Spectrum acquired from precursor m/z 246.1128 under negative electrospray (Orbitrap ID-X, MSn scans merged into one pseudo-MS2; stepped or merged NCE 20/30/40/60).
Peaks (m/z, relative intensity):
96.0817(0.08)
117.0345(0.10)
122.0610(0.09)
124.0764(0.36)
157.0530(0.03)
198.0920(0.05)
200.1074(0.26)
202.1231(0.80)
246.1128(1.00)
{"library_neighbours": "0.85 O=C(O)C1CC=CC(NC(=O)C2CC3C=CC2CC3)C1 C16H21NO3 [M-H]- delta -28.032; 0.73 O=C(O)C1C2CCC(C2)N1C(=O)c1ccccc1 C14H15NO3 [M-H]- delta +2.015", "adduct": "[M-H]-", "neutral_mass": "247.1208", "formula": "C14H17NO3", "fragments": "202.1231 C13H16NO-, 200.1074 C13H14NO-, 198.0920 C13H12NO-, 157.0530 C10H7NO-, 124.0764 C7H10NO-, 122.0610 C7H8NO-, 117.0345 C8H5O-, 96.0817 C6H10N-", "neutral_losses": "CO2 (carbon dioxide) to 202.1231; CH2O2 (formic acid (or H2O + CO)) to 200.1074", "groups": "carboxylic acid, amide, benzene ring, piperidine", "smiles": "CC1(C(=O)O)CCCCN1C(=O)c1ccccc1"}
